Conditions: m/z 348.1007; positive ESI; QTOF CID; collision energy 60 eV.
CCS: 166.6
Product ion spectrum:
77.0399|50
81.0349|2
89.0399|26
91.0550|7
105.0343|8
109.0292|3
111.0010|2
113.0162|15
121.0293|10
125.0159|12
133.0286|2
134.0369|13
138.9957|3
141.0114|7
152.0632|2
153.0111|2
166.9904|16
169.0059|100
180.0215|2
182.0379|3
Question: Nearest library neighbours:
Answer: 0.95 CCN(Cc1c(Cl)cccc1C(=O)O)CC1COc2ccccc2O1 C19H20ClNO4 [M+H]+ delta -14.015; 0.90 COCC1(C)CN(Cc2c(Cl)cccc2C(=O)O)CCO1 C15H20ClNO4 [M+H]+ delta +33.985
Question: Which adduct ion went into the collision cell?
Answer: [M+H]+
Question: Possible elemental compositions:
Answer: C18H18ClNO4 (+2.8 ppm), C16H14FN3O5 (+4.8 ppm), C13H27Cl2NOS2 (+6.7 ppm), C9H17ClF3N7S (+7.9 ppm), C14H14FN7OS (-8.7 ppm); 88 CHNOPSFCl formulas within 10 ppm
Question: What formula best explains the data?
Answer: C18H18ClNO4
Question: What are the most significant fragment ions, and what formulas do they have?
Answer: 169.0059 C8H6ClO2+; 166.9904 C8H4ClO2+; 125.0159 C7H6Cl+; 121.0293 C7H5O2+; 113.0162 C6H6Cl+; 105.0343 C7H5O+; 89.0399 C7H5+; 77.0399 C6H5+
Question: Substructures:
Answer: carboxylic acid; tertiary amine; benzene ring; aryl chloride
Question: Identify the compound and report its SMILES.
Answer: CN(Cc1c(Cl)cccc1C(=O)O)CC1COc2ccccc2O1
